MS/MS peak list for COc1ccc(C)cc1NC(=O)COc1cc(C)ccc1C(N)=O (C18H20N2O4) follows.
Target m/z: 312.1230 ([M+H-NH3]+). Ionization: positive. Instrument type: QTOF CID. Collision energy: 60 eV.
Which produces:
```text
[210.0921,13]
[135.0447,100]
[134.0604,89]
[119.0720,11]
[118.0655,10]
[107.0729,12]
[107.0494,52]
[106.0652,15]
[106.0415,9]
[91.0546,62]
[79.0543,33]
[77.0388,85]
```
